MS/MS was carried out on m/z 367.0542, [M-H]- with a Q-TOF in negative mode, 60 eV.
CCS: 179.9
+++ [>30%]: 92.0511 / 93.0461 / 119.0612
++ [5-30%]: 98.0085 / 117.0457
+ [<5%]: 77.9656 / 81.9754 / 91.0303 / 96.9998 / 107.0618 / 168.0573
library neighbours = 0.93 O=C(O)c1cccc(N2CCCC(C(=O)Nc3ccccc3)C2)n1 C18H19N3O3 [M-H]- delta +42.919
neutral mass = 368.0613
candidate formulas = C14H16N4O4S2 (+0.5 ppm), C12H18FN2O6PS (+2.0 ppm), C12H21N2O5PS2 (-4.0 ppm), C10H18ClN6O3PS (+7.5 ppm); 174 CHNOPSFCl formulas within 10 ppm
formula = C14H16N4O4S2
name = 2-{4-[(2-methyl-1,3-thiazol-4-yl)sulfonyl]piperazin-1-yl}pyridine-3-carboxylic acid
smiles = Cc1nc(S(=O)(=O)N2CCN(c3ncccc3C(=O)O)CC2)cs1
